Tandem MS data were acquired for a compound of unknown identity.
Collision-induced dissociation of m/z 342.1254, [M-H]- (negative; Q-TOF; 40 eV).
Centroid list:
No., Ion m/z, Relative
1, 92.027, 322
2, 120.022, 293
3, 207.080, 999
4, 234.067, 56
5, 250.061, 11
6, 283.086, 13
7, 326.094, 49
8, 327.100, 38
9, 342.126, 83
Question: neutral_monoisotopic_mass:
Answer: 343.1321
Question: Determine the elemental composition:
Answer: C21H17N3O2
Question: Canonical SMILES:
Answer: c1(-c2ccccc2)nc2ccccn2c1NC(=O)c1ccc(OC)cc1
